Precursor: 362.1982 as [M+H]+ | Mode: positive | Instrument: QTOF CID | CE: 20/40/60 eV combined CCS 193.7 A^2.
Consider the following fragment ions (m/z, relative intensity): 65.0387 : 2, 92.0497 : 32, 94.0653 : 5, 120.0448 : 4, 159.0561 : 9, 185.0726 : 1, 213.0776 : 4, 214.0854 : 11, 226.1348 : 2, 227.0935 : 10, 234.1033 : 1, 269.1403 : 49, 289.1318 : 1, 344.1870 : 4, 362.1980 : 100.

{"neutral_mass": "361.1903", "precursor_ion": "C21H24N5O+", "fragments": "269.1403 C15H17N4O+, 227.0935 C12H11N4O+, 214.0854 C11H10N4O+, 94.0653 C6H8N+, 92.0497 C6H6N+", "formula": "C21H23N5O", "rdbe": "13", "groups": "amide, benzene ring, pyridine", "smiles": "Cc1cccc(C(=O)Nc2cc(-c3nnc4n3CCCCC4)ccc2C)n1"}
